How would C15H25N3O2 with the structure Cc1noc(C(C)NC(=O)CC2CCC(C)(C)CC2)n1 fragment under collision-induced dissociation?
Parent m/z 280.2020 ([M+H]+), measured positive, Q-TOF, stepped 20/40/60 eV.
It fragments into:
# large, > 30 %
153.128, 128.082, 69.070, 125.133, 83.085
# medium, 5–30 %
280.202, 85.040
# small, ≤ 5 %
109.102, 111.055, 67.054, 135.117, 111.117
Ion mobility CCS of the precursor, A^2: 173.4
